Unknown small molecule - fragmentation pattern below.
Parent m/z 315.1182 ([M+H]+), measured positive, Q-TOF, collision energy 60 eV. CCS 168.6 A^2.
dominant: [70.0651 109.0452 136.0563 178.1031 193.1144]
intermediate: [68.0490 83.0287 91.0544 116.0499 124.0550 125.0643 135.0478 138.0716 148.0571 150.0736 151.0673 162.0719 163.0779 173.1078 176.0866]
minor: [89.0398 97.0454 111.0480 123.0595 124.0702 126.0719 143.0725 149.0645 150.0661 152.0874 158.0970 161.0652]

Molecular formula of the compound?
C14H19FN2O3S
Please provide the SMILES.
CCS(=O)(=O)NC1CCCN(c2cc(C)ccc2F)C1=O
What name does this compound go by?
N-[1-(2-fluoro-5-methylphenyl)-2-oxopiperidin-3-yl]ethane-1-sulfonamide
